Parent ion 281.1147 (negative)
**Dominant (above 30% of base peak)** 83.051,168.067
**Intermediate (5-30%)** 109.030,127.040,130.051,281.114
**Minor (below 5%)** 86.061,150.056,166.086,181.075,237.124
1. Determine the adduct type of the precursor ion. [M-H]-
2. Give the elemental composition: C13H18N2O5
3. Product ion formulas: 168.067 C8H10NO3-, 150.056 C8H8NO2-, 130.051 C5H8NO3-, 127.040 C6H7O3-, 109.030 C6H5O2-, 83.051 C5H7O-
4. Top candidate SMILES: Cc1noc(C)c1C(C)C(=O)N1CCOCC1C(=O)O
5. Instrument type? Bruker timsTOF Pro 2
6. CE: 20/40/60 eV combined
7. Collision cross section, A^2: 163.5
